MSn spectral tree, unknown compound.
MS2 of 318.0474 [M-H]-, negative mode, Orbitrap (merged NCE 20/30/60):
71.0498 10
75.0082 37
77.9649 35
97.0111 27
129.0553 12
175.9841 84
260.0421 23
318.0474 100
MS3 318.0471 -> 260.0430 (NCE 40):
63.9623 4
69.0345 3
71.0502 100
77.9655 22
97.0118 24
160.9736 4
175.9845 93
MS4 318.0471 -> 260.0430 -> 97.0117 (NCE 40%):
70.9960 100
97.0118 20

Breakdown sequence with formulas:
C12H16NO5S2- -(C2H2O2)-> C10H14NO3S2- -(C5H9NO3S)-> C5H5S-
- So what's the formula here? C12H17NO5S2
- Enter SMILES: Cc1ccsc1S(=O)(=O)N1CCC(OCC(=O)O)CC1
